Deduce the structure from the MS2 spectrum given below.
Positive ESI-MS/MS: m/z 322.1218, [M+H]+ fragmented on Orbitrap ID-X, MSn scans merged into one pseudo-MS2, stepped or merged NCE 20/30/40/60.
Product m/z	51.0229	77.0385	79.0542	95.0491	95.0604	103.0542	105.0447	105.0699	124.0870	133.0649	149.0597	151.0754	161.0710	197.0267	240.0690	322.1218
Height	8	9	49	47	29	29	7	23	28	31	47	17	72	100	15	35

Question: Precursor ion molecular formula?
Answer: C15H20N3O3S+
Question: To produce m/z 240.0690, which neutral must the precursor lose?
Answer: C4H6N2
Question: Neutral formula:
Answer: C15H19N3O3S
Question: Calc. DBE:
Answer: 8
Question: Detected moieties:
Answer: sulfonamide, benzene ring, pyrazole
Question: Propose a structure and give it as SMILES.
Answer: O1c2ccc(S(=O)(=O)N(C)Cc3cnn(C)c3)cc2CC1C
